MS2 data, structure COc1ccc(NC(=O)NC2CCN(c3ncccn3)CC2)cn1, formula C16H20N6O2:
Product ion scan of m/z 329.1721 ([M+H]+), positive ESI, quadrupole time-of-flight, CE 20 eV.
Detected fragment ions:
MZ = np.array([329.172, 205.108, 179.130, 162.104, 162.101, 151.052, 125.072, 108.057])
rel = np.array([128, 747, 423, 738, 102, 1000, 526, 110])
ion = ["", "", "", "C9H12N3+", "", "C7H7N2O2+", "C6H9N2O+", "C5H6N3+"]
Ion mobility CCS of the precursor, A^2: 183.0
